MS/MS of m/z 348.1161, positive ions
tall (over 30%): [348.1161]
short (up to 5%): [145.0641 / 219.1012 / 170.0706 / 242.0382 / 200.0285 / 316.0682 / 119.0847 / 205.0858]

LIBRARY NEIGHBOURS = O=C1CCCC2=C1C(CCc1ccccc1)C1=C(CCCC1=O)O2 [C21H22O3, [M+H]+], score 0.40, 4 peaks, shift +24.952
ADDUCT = [M+H]+
NEUTRAL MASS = 347.1092
FORMULA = C20H17N3OS
SMILES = Cc1ccc(C(=O)CSc2nnc3ccc4ccccc4n23)cc1C
INSTRUMENT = Orbitrap ID-X
COLLISION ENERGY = NCE 20
